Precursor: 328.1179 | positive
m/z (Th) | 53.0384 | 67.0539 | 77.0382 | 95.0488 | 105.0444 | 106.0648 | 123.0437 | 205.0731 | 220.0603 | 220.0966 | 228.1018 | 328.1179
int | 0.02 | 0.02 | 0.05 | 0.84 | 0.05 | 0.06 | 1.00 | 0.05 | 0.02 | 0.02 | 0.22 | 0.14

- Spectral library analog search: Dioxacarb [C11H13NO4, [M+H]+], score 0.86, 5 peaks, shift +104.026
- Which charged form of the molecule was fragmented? [M+H]+
- Best-fit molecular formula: C18H17NO5
- Do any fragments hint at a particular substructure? 77.0382 = phenyl
- Is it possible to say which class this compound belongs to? Diphenylethers
- Proposed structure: COc1ccccc1Oc1ccc(N2CC(C(=O)O)CC2=O)cc1
- Name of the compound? 1-[4-(2-methoxyphenoxy)phenyl]-5-oxopyrrolidine-3-carboxylic acid
- MS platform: Orbitrap ID-X
- CE: NCE 30%
